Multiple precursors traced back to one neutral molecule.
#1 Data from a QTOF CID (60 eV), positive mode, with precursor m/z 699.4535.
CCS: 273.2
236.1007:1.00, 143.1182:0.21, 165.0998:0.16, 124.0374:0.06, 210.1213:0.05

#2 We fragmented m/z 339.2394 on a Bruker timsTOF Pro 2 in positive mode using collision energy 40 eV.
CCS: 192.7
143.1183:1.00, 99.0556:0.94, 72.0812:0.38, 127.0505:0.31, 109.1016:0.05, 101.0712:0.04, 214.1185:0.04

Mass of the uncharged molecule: 338.2321 from 699.4535 as [2M+Na]+; 338.2321 from 339.2394 as [M+H]+.
FORMULA: C17H30N4O3
FRAGMENTS: from the [2M+Na]+ precursor, 236.1007 C9H15N3NaO3+, 210.1213 C8H17N3NaO2+, 165.0998 C7H14N2NaO+, 143.1182 C7H15N2O+
SMILES: C(C(=O)NC(=O)NCCC1=CCCCC1)N(C)CC(=O)NC(C)C
